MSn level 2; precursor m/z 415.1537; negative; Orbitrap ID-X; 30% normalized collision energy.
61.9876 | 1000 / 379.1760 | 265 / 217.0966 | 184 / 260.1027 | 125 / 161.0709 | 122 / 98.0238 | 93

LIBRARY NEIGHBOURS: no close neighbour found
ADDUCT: [M+Cl]-
NEUTRAL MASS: 380.1848
FORMULA: C21H24N4O3
FRAGMENTS: 379.1760 C21H23N4O3-
RDBE: 12
SMILES: O=C(CCNC(=O)C1CC(=O)N(Cc2ccccc2)C1)NCc1cccnc1
